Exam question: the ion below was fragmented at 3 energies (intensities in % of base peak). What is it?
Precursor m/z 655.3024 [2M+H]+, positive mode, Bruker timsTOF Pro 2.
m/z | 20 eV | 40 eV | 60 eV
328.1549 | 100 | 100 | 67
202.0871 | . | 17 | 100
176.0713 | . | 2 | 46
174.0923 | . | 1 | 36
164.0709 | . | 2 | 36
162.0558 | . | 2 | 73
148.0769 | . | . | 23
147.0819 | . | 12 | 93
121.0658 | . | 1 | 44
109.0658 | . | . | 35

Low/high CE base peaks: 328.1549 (C19H22NO4+) / 202.0871 (C12H12NO2+).
- Peak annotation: 328.1549 C19H22NO4+; 202.0871 C12H12NO2+; 176.0713 C10H10NO2+; 174.0923 C11H12NO+; 164.0709 C9H10NO2+; 162.0558 C9H8NO2+; 148.0769 C9H10NO+; 147.0819 C10H11O+
- Best-fit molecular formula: C19H21NO4
- Enter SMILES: Cc1ccccc1OCC(O)COc1ccc2c(c1)CCC(=O)N2
